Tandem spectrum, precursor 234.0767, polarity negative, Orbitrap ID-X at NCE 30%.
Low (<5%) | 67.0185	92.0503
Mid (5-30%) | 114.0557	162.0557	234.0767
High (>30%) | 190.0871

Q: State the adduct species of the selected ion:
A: [M-H]-
Q: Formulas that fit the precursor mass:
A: C10H15F2NOS (-1.1 ppm), C12H13NO4 (-2.0 ppm), C7H13F4NO3 (+3.5 ppm); 6 CHNOPSFCl formulas within 5 ppm
Q: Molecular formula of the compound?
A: C12H13NO4
Q: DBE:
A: 7
Q: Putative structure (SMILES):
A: c1c(NC(=O)C2CCCO2)cccc1C(=O)O
